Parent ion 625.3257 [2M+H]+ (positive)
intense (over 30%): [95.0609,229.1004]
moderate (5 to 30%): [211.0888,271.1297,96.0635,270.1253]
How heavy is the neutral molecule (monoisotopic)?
312.1586
Elemental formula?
C17H20N4O2
Assigned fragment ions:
270.1253 C15H16N3O2+, 95.0609 C5H7N2+
What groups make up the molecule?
amide; lactam; benzene ring; pyrazole
Candidate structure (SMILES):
n1cc(CN(C)C(=O)C2CN(C)C(=O)c3ccccc32)cn1C
Compound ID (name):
N,2-dimethyl-N-[(1-methyl-1H-pyrazol-4-yl)methyl]-1-oxo-1,2,3,4-tetrahydroisoquinoline-4-carboxamide
Which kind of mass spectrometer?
Bruker timsTOF Pro 2
CE:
60 eV
CCS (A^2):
237.9
